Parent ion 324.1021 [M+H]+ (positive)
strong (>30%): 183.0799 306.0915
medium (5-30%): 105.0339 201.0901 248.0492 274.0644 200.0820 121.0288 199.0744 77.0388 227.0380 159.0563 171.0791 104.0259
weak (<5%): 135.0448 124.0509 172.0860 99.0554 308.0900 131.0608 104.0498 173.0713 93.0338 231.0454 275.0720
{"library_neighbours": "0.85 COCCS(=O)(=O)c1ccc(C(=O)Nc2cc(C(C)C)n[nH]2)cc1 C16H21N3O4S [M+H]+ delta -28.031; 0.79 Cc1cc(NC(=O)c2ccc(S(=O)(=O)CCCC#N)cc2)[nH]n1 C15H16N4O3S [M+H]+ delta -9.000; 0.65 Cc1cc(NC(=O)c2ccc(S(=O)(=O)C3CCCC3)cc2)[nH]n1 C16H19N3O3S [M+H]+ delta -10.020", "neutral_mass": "323.0940", "candidate_formulas": "C17H16F3NS (-2.3 ppm), C14H17N3O4S (+2.6 ppm), C12H14FN7OS (-5.1 ppm), C8H20Cl2FN5O3 (+6.5 ppm); 64 CHNOPSFCl formulas within 10 ppm", "formula": "C14H17N3O4S", "fragments": "306.0915 C14H16N3O3S+; 274.0644 C13H12N3O2S+; 248.0492 C11H10N3O2S+; 227.0380 C10H11O4S+; 200.0820 C11H10N3O+; 105.0339 C7H5O+; 104.0259 C5H2N3+; 77.0388 C6H5+", "smiles": "O=S(=O)(CCOC)c1ccc(C(=O)Nc2cc(C)n[nH]2)cc1", "instrument": "Bruker timsTOF Pro 2", "collision_energy": "40 eV", "ccs": "183.7"}
